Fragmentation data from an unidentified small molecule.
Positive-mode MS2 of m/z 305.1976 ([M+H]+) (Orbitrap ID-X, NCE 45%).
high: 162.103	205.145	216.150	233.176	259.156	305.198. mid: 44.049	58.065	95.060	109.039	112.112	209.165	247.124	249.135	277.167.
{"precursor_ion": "C16H25N4O2+", "formula": "C16H24N4O2", "smiles": "CCOC(=O)NC1CCN(c2ncnc3c2CCCC3)CC1", "name": "ethyl N-[1-(5,6,7,8-tetrahydroquinazolin-4-yl)piperidin-4-yl]carbamate"}
